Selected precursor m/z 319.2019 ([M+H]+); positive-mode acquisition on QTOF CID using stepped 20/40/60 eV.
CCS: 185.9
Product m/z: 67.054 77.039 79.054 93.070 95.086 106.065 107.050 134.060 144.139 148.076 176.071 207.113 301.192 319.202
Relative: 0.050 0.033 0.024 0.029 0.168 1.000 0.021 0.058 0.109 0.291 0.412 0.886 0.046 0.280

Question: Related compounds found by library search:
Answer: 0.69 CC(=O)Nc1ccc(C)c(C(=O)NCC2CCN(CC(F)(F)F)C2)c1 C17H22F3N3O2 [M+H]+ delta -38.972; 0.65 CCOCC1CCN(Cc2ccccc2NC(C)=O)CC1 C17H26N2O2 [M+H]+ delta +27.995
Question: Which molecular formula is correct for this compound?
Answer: C18H26N2O3
Question: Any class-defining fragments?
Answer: 77.039 = phenyl
Question: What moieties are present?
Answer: amide, alcohol, benzene ring
Question: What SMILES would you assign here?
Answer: CC(=O)Nc1ccc(CC(=O)N(C)C2CCC(CO)CC2)cc1
